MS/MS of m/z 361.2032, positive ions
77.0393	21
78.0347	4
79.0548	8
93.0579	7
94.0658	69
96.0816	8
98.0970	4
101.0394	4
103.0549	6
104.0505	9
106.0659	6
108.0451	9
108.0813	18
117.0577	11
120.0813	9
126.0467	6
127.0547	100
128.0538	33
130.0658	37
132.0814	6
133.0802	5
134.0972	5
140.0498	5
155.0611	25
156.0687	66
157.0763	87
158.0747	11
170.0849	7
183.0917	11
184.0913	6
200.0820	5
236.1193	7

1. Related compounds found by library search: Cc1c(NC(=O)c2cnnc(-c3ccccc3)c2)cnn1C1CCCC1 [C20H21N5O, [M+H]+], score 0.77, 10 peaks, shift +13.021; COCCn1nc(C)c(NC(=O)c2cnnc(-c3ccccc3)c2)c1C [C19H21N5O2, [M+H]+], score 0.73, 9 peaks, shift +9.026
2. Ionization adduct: [M+H]+
3. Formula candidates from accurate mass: C22H24N4O (+2.5 ppm), C18H30ClFN2O2 (-5.7 ppm), C19H34ClO2P (-7.1 ppm), C16H29ClN4O3 (+8.6 ppm), C15H31ClF2N2O3 (-8.9 ppm); 49 CHNOPSFCl formulas within 10 ppm
4. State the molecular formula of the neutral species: C22H24N4O
5. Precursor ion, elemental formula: C22H25N4O+
6. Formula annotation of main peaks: 157.0763 C10H9N2+, 156.0687 C10H8N2+, 94.0658 C6H8N+
7. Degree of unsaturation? 13
8. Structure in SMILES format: Cn1cccc1C1CCCCCN1C(=O)c1cnnc(-c2ccccc2)c1
9. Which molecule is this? 2-(1-methyl-1H-pyrrol-2-yl)-1-(6-phenylpyridazine-4-carbonyl)azepane
10. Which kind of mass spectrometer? Bruker timsTOF Pro 2
11. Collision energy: 60 eV
12. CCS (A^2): 184.9
